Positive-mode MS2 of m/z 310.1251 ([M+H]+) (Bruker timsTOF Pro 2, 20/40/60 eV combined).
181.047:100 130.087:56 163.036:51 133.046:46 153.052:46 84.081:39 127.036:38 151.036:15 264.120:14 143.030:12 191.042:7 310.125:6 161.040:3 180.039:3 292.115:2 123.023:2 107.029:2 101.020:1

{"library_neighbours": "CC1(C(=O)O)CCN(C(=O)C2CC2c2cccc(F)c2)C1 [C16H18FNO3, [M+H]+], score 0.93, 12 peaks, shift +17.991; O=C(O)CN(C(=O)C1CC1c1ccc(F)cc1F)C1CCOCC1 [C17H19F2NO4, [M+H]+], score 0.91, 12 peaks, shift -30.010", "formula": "C16H17F2NO3", "precursor_ion": "C16H18F2NO3+", "diagnostic_ions": "84.081 = tetrahydropyridinium (piperidine type)", "smiles": "O=C(O)C1CCCCN1C(=O)C1CC1c1ccc(F)cc1F"}
